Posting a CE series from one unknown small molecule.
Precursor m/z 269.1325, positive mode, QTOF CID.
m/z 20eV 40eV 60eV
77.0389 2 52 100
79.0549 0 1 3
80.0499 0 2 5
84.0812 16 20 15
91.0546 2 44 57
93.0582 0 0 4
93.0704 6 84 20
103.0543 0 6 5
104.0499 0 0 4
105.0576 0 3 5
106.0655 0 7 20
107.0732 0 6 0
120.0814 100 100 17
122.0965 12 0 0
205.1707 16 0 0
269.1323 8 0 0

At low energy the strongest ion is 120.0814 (C8H10N+), but at high energy 77.0389 (C6H5+) outgrows it.
- Adduct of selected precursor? [M+H]+
- What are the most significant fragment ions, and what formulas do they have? 122.0965 C8H12N+; 120.0814 C8H10N+; 106.0655 C7H8N+; 93.0704 C7H9+; 91.0546 C7H7+; 84.0812 C5H10N+; 77.0389 C6H5+
- Formula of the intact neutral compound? C13H20N2O2S
- Enter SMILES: C1CCCCN1S(=O)(=O)Nc1cc(C)cc(C)c1
- What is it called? N-(3,5-dimethylphenyl)piperidine-1-sulfonamide
